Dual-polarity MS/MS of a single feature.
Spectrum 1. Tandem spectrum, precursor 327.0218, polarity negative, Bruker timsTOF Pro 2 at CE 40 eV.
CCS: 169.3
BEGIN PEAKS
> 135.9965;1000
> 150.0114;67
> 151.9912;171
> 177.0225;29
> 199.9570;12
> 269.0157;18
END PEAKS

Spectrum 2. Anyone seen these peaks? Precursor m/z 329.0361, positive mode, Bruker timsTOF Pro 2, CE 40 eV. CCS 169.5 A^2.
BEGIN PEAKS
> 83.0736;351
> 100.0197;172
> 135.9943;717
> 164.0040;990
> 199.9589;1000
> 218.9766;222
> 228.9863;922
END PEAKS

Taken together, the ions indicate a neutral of 328.0291 from 327.0218 as [M-H]-, 328.0288 from 329.0361 as [M+H]+.
Chemical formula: C13H13ClN2O4S
Annotate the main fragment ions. from the [M-H]- precursor, 135.9965 C7H3ClN-
Please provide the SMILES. N#Cc1cc(Cl)ccc1S(=O)(=O)N(CC(=O)O)C1CCC1
Q: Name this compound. 2-(N-cyclobutyl-4-chloro-2-cyanobenzenesulfonamido)acetic acid
